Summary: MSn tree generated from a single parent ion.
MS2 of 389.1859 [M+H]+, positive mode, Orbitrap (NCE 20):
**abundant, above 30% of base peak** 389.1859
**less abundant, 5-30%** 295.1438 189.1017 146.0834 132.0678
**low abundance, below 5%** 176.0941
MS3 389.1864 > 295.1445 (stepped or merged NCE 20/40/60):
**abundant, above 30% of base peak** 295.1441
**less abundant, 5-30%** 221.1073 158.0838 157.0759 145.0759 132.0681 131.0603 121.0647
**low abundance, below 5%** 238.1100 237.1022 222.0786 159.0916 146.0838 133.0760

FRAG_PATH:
C24H25N2O3+ -(C6H6O)-> C18H19N2O2+
What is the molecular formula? C24H24N2O3. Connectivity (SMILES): Cc1ccc(OCC(O)Cn2c(COc3ccccc3)nc3ccccc32)cc1.
